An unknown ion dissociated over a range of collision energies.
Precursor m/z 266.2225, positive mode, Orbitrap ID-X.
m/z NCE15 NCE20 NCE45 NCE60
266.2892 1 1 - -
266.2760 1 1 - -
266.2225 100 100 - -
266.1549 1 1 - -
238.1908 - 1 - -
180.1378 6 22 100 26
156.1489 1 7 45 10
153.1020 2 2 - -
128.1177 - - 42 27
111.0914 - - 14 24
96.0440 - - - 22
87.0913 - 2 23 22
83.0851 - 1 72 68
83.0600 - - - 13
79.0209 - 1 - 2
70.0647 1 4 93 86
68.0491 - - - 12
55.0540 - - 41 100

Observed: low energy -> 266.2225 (C15H28N3O+) base peak; high energy -> 55.0540 (C4H7+) base peak.
Question: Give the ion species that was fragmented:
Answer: [M+H]+
Question: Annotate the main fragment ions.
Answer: 180.1378 C11H18NO+, 156.1489 C8H18N3+, 128.1177 C6H14N3+, 111.0914 C6H11N2+, 96.0440 C5H6NO+, 87.0913 C4H11N2+, 83.0851 C6H11+, 83.0600 C4H7N2+
Question: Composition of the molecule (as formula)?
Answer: C15H27N3O
Question: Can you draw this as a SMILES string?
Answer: O=C(CC1CCCC1)N1CCC(N2CCNCC2)C1
